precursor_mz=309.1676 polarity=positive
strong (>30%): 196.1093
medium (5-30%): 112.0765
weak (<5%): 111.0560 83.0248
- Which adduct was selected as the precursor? [M+H]+
- Candidate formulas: C13H20N6O3 (+2.1 ppm), C8H20F4N6O2 (+6.3 ppm), C10H24N6O3S (-8.9 ppm); 26 CHNOPSFCl formulas within 10 ppm
- Anyone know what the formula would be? C13H20N6O3
- Precursor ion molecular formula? C13H21N6O3+
- Fragmentation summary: 196.1093 C9H14N3O2+, 112.0765 C6H10NO+
- What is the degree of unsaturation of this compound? 7
- Substructures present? tertiary amine; morpholine
- Structure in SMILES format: Cc1noc(C2CN(Cc3nc(N(C)C)no3)CC(C)O2)n1
- Which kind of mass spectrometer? Bruker timsTOF Pro 2
- Which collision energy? stepped 20/40/60 eV
- CCS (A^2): 171.8
